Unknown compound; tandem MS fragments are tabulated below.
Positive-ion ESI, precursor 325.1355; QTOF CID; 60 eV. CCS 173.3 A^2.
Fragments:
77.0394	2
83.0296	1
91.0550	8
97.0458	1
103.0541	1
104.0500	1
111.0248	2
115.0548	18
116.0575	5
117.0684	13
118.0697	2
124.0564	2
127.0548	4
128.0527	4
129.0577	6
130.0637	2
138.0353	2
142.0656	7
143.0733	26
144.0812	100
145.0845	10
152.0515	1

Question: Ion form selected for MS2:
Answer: [M+H]+
Question: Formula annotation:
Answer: C19H17FN2O2
Question: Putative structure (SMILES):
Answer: c12ccc(F)cc1N(C(=O)Cc1c[nH]c3cccc(C)c13)CCO2
